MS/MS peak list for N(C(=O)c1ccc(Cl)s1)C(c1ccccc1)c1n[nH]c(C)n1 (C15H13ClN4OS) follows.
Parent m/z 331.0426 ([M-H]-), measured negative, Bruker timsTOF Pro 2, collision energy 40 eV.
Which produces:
(185.0800, 0.224)  (159.9710, 0.075)  (159.9637, 0.136)(C5H3ClNOS-)  (123.9897, 0.047)  (116.9573, 1.000)(C4H2ClS-)  (116.0539, 0.095)  (116.0486, 0.096)(C8H6N-)  (82.0407, 0.498)(C3H4N3-)  (80.9802, 0.213)(C4HS-)
